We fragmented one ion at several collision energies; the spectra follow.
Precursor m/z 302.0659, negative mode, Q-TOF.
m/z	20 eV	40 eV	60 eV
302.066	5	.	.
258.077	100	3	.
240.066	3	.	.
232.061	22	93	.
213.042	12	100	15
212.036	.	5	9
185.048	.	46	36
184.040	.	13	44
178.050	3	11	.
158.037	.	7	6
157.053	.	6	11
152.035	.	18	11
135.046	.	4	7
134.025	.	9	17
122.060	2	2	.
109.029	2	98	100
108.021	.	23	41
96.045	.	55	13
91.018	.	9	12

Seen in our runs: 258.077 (C14H12NO4-) tops the low-energy scan, 109.029 (C6H5O2-) tops the high-energy scan.
adduct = [M-H]-
fragments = 258.077 C14H12NO4-, 232.061 C12H10NO4-, 184.040 C11H6NO2-, 178.050 C9H8NO3-, 157.053 C10H7NO-, 152.035 C7H6NO3-, 134.025 C7H4NO2-, 109.029 C6H5O2-
formula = C15H13NO6
smiles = c1cc2c(c(C(=O)NCc3ccc(C(=O)O)o3)c1)OCCO2
name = 5-{[(2,3-dihydro-1,4-benzodioxin-5-yl)formamido]methyl}furan-2-carboxylic acid
